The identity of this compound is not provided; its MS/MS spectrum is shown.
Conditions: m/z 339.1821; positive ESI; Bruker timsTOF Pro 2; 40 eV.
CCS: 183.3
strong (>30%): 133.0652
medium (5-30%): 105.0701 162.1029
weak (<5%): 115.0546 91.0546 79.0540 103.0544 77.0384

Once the [M+H]+ adduct is accounted for, M = 339.1821 - 1.0073 = 338.1748 Da.
formula_candidates=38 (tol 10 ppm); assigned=C19H22N4O2; error=+1.6 ppm; rdbe=11
Going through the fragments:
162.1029 C9H12N3+, loss of C10H11NO2
133.0652 C9H9O+, loss of C10H14N4O
115.0546 C9H7+, loss of C10H16N4O2
105.0701 C8H9+, loss of C11H14N4O2
91.0546 C7H7+, loss of C12H16N4O2; benzyl/tropylium
Hence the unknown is O=C(NCc1nnc(C2CC2)n1C1CC1)C1OCCc2ccccc21, corresponding to C19H22N4O2.
Exact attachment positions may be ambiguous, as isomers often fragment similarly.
